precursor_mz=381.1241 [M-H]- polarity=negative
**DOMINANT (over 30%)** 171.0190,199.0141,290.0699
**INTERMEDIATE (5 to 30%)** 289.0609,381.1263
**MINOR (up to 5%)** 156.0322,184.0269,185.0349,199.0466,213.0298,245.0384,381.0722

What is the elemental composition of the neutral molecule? C24H18N2O3
Structural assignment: N#Cc1c[nH]c2cc(OCc3ccccc3)c(OCc3ccccc3)cc2c1=O
Instrument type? Orbitrap ID-X
Which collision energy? stepped or merged NCE 20/30/60
